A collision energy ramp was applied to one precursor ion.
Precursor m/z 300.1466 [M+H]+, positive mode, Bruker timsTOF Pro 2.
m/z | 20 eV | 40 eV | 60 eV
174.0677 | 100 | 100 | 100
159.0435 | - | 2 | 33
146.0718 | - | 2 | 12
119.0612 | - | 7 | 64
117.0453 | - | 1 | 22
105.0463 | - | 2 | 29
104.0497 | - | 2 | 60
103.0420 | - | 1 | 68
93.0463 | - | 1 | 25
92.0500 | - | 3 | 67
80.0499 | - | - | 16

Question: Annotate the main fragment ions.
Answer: 174.0677 C9H8N3O+, 146.0718 C8H8N3+, 117.0453 C7H5N2+, 105.0463 C6H5N2+, 93.0463 C5H5N2+, 80.0499 C5H6N+
Question: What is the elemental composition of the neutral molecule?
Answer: C15H17N5O2
Question: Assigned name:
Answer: N,1-dimethyl-N-[(5-methyl-1,2-oxazol-3-yl)methyl]-5-(1H-pyrrol-1-yl)-1H-pyrazole-4-carboxamide
Question: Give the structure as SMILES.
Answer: Cc1cc(CN(C)C(=O)c2cnn(C)c2-n2cccc2)no1
